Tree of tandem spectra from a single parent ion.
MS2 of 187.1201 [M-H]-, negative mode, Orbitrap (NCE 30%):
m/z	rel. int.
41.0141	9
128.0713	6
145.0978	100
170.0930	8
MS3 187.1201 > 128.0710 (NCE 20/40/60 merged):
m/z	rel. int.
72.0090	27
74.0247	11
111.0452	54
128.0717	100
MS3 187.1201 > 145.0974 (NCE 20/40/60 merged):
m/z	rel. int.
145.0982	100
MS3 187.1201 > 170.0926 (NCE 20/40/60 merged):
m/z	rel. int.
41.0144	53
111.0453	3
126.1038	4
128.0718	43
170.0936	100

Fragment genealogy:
C7H15N4O2- -(CH5N3)-> C6H10NO2-
C7H15N4O2- -(CH2N2)-> C6H13N2O2-
C7H15N4O2- -(H3N)-> C7H12N3O2-
formula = C7H16N4O2
class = Carboxylic acids and derivatives / Amino acids, peptides, and analogues
name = L-Homoarginine
smiles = NC(CCCCN=C(N)N)C(=O)O
